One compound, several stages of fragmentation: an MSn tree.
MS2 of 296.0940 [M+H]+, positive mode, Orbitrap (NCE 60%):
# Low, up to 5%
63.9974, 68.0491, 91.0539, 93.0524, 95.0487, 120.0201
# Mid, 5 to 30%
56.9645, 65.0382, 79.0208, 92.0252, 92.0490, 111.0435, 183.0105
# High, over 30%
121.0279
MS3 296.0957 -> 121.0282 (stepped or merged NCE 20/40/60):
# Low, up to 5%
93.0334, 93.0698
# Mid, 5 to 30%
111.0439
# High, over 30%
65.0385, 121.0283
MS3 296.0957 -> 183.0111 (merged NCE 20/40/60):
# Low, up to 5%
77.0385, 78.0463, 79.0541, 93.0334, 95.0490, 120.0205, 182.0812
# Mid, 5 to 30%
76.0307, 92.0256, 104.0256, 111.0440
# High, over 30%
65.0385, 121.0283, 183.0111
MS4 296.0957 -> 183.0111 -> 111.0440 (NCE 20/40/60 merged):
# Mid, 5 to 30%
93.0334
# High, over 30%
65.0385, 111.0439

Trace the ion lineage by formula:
C14H18NO4S+ -(C7H13NO2S)-> C7H5O2+
C14H18NO4S+ -(C6H11NO)-> C8H7O3S+ -(C2OS)-> C6H7O2+
{"formula": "C14H17NO4S", "name": "4-(4-methanesulfonylbenzoyl)-7-oxa-4-azaspiro[2.5]octane", "smiles": "CS(=O)(=O)c1ccc(C(=O)N2CCOCC23CC3)cc1"}
